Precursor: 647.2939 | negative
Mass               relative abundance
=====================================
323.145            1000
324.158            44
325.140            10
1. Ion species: [2M-H]-
2. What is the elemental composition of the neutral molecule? C16H24N2O3S
3. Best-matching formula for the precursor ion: C32H47N4O6S2-
4. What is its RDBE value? 6
5. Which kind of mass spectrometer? Bruker timsTOF Pro 2
6. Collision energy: 20 eV
7. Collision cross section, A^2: 254.0
